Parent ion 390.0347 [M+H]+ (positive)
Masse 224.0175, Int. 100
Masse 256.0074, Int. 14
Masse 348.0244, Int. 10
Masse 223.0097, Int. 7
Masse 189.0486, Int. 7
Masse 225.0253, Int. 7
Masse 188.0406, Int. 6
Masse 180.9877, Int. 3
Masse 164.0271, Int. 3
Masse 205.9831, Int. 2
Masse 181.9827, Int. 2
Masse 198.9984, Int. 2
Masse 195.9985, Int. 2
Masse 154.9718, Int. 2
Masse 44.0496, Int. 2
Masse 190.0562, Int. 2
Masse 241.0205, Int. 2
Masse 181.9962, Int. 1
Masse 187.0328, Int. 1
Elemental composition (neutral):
C14H16ClN3O4S2
What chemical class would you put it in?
Benzenoids > Benzene and substituted derivatives > Benzenesulfonamides
Groups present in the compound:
amide; alcohol; sulfonamide; benzene ring; thiazole; aryl chloride
Report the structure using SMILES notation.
CC(=O)Nc1nc(C)c(-c2ccc(Cl)c(S(=O)(=O)NCCO)c2)s1
Putative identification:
PIK-93
Instrument:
Orbitrap ID-X
Which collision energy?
NCE 60
